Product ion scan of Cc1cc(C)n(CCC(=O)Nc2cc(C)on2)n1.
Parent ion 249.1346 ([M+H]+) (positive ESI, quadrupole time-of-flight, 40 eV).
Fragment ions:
- 97.077 / 100 C5H9N2+
- 99.056 / 49 C4H7N2O+
- 108.045 / 11
- 109.077 / 7 C6H9N2+
- 111.056 / 27 C5H7N2O+
- 135.056 / 18 C7H7N2O+
- 151.087 / 4 C8H11N2O+
- 153.066 / 6 C7H9N2O2+
